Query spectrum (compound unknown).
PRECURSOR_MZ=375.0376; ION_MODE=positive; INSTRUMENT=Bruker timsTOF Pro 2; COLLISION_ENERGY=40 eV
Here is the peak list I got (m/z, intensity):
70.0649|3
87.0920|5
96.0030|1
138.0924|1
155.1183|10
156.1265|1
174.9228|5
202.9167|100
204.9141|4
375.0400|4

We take [M+H]+, so the intact neutral weighs 375.0376 - 1.0073 = 374.0303 Da.
The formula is C14H19BrN2O3S (+0.9 ppm, RDBE 6).
Product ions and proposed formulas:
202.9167 C6H4BrOS+, loss of C8H16N2O2
174.9228 C5H4BrS+, loss of C9H16N2O3
155.1183 C8H15N2O+, loss of C6H5BrO2S
87.0920 C4H11N2+, loss of C10H9BrO3S
70.0649 C4H8N+, loss of C10H12BrNO3S; pyrrolinium (proline/pyrrolidine immonium)
Substructure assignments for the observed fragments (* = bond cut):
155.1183 *CC(C)C(=O)N1CCC(N)C1
87.0920 *N1CCC(N)C1
Solution: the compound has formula C14H19BrN2O3S and SMILES N1(C(=O)C(C)CS(=O)(=O)c2ccc(Br)cc2)CCC(N)C1.
